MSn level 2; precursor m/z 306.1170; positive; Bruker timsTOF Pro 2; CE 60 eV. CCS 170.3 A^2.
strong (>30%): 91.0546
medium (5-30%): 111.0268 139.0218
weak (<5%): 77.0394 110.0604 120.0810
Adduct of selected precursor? [M+H]+
Assigned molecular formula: C16H19NO3S
Detected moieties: benzene ring; pyridine
Enter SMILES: Cc1cccc(S(=O)(=O)CCCOc2cccnc2C)c1
